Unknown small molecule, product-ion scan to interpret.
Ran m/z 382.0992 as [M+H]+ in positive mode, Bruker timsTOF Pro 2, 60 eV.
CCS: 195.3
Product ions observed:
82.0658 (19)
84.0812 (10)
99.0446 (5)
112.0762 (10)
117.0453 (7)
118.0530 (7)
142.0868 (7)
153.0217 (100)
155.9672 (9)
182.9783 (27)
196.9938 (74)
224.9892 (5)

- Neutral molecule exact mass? 381.0914
- Propose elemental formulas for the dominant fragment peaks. 196.9938 C8H6ClN2S+, 182.9783 C7H4ClN2S+, 153.0217 C7H6ClN2+, 142.0868 C7H12NO2+, 117.0453 C7H5N2+, 112.0762 C6H10NO+, 84.0812 C5H10N+, 82.0658 C5H8N+
- Propose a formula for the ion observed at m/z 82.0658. C5H8N+
- Which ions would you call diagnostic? 84.0812 = tetrahydropyridinium (piperidine type)
- What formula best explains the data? C17H20ClN3O3S
- Degrees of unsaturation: 9
- Substructure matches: ester; amide; thioether; benzene ring; piperidine; imidazole; aryl chloride
- Structure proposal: CCOC(=O)C1CCN(C(=O)CSc2nc3ccc(Cl)cc3[nH]2)CC1
- Proposed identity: ethyl 1-{2-[(6-chloro-1H-1,3-benzodiazol-2-yl)sulfanyl]acetyl}piperidine-4-carboxylate
